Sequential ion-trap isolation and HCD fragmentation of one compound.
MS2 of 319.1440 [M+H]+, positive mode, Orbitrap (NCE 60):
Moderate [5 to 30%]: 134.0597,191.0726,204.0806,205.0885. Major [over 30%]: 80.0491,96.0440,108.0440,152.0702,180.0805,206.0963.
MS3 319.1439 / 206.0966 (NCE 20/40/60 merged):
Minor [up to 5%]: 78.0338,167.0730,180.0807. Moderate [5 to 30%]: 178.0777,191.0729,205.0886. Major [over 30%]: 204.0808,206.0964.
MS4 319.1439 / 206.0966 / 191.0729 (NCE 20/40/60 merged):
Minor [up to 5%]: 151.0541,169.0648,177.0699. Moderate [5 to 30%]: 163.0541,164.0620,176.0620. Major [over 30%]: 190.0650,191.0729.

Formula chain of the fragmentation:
C20H19N2O2+, minus C5H7NO2 gives C15H12N+, minus CH3 gives C14H9N+
1. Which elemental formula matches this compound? C20H18N2O2
2. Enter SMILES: c1cccnc1OCC(O)Cn1c2ccccc2c2ccccc21
